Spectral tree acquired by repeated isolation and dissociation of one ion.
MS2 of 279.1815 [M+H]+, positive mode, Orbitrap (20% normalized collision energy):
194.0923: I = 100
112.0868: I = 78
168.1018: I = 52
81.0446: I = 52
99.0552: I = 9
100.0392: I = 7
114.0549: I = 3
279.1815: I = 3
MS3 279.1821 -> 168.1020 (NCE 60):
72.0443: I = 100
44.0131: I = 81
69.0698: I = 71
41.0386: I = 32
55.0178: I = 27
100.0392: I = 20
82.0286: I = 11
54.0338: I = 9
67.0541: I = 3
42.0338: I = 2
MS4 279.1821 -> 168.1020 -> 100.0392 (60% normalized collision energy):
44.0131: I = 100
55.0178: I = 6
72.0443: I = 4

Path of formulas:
C14H23N4O2+ -(C5H9N3)-> C9H14NO2+ -(C5H8)-> C4H6NO2+
Question: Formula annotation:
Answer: C14H22N4O2
Question: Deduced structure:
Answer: CN(Cc1ccn[nH]1)C(=O)CCC(=O)NC1CCCC1
